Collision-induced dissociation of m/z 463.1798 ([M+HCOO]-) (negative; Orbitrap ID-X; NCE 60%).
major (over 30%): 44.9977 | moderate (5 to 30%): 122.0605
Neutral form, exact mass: 418.1816. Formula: C21H24F2N4O3. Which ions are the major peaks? 122.0605 C7H8NO-. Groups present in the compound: lactam; urea; benzene ring; aryl fluoride. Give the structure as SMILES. O=C(NCc1noc2c1CCCC2)NC1CCCN(Cc2ccc(F)cc2F)C1=O.
